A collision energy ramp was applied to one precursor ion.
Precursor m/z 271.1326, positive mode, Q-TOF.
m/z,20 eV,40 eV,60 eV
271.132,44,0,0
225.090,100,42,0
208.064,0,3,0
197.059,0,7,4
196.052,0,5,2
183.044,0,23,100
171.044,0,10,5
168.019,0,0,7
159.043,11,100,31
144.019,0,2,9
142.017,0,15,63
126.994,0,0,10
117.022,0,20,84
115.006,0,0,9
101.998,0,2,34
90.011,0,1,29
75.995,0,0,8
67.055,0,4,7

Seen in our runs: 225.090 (C10H14ClN4+) tops the low-energy scan, 183.044 (C7H8ClN4+) tops the high-energy scan.
{"adduct": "[M+H]+", "formula": "C12H19ClN4O", "smiles": "CCOC1CCCC1Nc1ncc(Cl)c(NC)n1"}
